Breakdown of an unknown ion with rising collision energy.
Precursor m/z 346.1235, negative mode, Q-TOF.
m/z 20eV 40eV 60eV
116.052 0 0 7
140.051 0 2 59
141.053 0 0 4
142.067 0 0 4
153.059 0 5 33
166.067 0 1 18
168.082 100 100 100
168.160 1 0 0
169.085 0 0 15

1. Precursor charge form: [M-H]-
2. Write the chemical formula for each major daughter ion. 168.082 C12H10N-; 166.067 C12H8N-; 140.051 C10H6N-
3. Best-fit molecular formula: C17H21N3O3S
4. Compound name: 3-[1-(morpholine-4-sulfonyl)-1,2,3,6-tetrahydropyridin-4-yl]-1H-indole
5. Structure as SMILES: O=S(=O)(N1CC=C(c2c[nH]c3ccccc23)CC1)N1CCOCC1
